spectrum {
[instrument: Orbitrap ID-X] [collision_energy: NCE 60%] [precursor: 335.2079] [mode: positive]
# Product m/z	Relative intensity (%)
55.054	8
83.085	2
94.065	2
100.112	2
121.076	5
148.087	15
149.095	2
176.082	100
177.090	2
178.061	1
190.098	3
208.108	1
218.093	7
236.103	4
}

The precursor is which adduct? [M+H]+. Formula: C17H26N4O3. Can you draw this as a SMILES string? CCC(C)C(CO)NC(=O)CCc1c(C)nc2cc(=O)[nH]n2c1C.
